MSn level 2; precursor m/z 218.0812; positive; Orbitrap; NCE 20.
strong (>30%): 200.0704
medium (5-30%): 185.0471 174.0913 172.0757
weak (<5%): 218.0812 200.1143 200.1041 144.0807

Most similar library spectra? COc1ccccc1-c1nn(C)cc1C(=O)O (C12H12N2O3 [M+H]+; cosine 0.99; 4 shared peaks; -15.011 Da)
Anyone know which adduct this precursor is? [M+H]+
Give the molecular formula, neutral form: C12H11NO3
Identify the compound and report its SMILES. c1cccc(-c2c[nH]cc2C(=O)O)c1OC
Compound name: 4-(2-methoxyphenyl)-1H-pyrrole-3-carboxylic acid
